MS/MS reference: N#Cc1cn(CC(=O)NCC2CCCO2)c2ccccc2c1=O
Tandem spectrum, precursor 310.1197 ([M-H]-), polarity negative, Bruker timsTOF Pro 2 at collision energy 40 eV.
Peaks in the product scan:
169.0408 / 100 "C10H5N2O-" | 183.0563 / 27 "C11H7N2O-" | 153.0449 / 6 "C10H5N2-" | 182.0479 / 4 "C11H6N2O-" | 154.0535 / 2 "C10H6N2-"
